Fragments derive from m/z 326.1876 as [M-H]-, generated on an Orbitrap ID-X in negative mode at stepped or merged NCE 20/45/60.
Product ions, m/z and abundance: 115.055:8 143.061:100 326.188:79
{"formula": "C19H25N3O2", "fragments": "143.061 C9H7N2-", "smiles": "CC(C)CC1CC(NC(=O)c2cn[nH]c2-c2ccccc2)CCO1"}
